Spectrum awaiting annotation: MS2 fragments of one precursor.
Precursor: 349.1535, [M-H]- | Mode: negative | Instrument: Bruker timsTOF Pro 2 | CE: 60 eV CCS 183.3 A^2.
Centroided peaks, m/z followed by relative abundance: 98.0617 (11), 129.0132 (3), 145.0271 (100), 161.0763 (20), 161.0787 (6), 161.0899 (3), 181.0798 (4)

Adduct [M-H]- -> M = 349.1535 + 1.0073 = 350.1608 Da
Of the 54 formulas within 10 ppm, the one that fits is C19H21F3N2O (+0.5 ppm, RDBE 9).
Fragment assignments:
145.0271 C7H4F3-, loss of C12H16N2O
98.0617 C5H8NO-, loss of C14H12F3N
Parts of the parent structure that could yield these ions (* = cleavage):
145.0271 *c1cccc(C(F)(F)F)c1
98.0617 *C(C)NC(=O)C(*)C
With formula C19H21F3N2O, the structure that explains the spectrum is CC(NC(=O)C(C)C(N)c1ccccc1)c1cccc(C(F)(F)F)c1.
